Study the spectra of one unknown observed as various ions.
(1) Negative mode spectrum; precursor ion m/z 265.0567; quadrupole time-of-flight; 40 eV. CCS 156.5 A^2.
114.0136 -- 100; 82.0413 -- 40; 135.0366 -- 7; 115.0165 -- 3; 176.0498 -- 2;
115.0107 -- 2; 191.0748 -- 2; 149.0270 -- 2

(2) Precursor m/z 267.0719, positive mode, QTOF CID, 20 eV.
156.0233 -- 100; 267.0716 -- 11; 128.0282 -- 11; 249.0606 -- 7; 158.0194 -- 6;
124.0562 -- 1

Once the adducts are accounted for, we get 266.0640 from 265.0567 as [M-H]-; 266.0646 from 267.0719 as [M+H]+.
1. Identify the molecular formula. C11H11FN4OS
2. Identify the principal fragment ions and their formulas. from the [M-H]- precursor, 114.0136 C3H4N3S-; 82.0413 C3H4N3-
3. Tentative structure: Cn1cnnc1SCC(=O)Nc1ccc(F)cc1
